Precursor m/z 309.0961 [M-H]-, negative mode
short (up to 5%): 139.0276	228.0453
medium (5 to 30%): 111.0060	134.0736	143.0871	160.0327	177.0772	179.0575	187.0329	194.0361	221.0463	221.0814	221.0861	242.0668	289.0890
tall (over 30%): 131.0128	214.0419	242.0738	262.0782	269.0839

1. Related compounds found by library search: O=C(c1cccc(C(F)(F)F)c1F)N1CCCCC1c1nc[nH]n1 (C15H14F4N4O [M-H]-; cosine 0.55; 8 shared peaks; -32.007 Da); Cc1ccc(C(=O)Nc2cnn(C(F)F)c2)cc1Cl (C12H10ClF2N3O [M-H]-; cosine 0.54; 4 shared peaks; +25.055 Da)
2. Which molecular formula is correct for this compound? C14H13F3N4O
3. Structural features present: amide, benzene ring, piperidine, aryl fluoride
4. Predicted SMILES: O=C(c1ccc(F)c(F)c1F)N1CCCCC1c1nc[nH]n1
5. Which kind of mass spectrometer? Bruker timsTOF Pro 2
6. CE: 40 eV
7. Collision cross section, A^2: 174.5
